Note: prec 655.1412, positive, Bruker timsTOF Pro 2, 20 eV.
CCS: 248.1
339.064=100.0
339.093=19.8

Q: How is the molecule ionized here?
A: [2M+Na]+
Q: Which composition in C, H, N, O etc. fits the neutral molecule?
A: C14H18Cl2N2O2
